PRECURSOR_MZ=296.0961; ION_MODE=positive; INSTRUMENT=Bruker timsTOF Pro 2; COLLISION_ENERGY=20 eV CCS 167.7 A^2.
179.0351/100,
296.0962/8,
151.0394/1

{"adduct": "[M+H]+", "formula": "C14H17NO4S", "fragments": "179.0351 C9H7O4+", "smiles": "CC1CN(C(=O)c2cccc(OCC(=O)O)c2)CCS1"}
